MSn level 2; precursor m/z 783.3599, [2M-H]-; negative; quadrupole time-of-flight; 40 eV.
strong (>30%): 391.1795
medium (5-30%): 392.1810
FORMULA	C22H24N4O3
PRECURSOR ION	C44H47N8O6-
FRAGMENTS	391.1795 C22H23N4O3-
